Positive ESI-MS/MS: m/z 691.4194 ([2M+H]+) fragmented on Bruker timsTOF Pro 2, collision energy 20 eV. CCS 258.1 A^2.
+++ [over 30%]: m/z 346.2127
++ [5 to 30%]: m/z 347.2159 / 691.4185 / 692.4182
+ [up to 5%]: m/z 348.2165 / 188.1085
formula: C19H27N3O3
smiles: O=C(NCc1ccc(N2CCCCC2=O)cc1)NC1CCCCC1O
